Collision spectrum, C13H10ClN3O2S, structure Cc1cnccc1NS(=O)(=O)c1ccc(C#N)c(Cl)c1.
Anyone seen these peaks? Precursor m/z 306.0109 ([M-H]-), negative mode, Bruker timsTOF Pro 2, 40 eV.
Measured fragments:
88.0196 (3) "C6H2N-"
106.0538 (17) "C6H6N2-"
107.0615 (58) "C6H7N2-"
116.0144 (18)
135.9960 (38) "C7H3ClN-"
151.9909 (49)
179.0623 (4)
190.0409 (6)
199.9588 (5) "C7H3ClNO2S-"
204.0563 (4)
205.0645 (80)
206.0719 (76)
215.0383 (4)
225.0225 (5)
240.0338 (3)
242.0489 (100)
306.0111 (3) "C13H9ClN3O2S-"
